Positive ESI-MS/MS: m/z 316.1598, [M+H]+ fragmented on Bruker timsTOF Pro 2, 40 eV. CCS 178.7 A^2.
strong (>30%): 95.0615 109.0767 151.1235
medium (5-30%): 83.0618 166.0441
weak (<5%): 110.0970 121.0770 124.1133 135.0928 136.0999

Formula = C16H21N5S
Smiles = Cc1csc2ncnc(NC(c3cnn(C)c3)C(C)(C)C)c12
